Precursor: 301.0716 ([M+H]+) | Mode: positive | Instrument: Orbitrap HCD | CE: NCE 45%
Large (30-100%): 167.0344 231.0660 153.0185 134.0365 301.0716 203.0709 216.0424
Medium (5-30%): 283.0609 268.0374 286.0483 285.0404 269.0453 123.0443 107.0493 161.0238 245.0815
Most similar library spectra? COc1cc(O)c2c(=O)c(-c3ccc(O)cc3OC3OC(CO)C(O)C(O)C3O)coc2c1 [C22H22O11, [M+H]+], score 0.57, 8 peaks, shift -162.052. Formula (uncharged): C16H12O6. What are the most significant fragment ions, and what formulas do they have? 283.0609 C16H11O5+; 153.0185 C7H5O4+; 134.0365 C8H6O2+. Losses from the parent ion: H2O (water) to 283.0609. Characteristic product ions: 153.0185 = flavonoid A-ring RDA ion (1,3A+). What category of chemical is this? Isoflav-2-enes. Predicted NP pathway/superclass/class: Shikimates and Phenylpropanoids / Isoflavonoids / Isoflavones. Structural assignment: COc1cc(O)cc2occ(-c3ccc(O)cc3O)c(=O)c12. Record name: Barpisoflavone A.
